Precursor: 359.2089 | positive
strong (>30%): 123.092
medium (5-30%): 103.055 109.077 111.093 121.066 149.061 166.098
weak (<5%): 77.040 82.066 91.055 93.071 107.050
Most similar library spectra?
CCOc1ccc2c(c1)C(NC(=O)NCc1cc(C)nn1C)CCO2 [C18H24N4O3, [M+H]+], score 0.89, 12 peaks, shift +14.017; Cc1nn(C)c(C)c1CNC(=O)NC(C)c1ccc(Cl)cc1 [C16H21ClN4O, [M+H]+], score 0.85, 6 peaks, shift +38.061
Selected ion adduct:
[M+H]+
Q: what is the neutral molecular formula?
C19H26N4O3
Assigned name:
1-(6-ethoxy-3,4-dihydro-2H-1-benzopyran-4-yl)-3-[(1,3,5-trimethyl-1H-pyrazol-4-yl)methyl]urea
Suggested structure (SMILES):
CCOc1ccc2c(c1)C(NC(=O)NCc1c(C)nn(C)c1C)CCO2
Which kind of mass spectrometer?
Bruker timsTOF Pro 2
Collision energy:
60 eV
CCS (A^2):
176.9
